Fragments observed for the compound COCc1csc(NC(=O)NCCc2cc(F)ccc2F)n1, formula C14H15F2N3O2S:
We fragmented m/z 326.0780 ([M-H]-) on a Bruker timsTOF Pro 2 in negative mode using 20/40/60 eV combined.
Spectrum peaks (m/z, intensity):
83.9919 [13];
95.0255 [11];
111.0027 [55];
113.0178 [4];
143.0287 [100];
326.0785 [12]
CCS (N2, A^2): 177.1
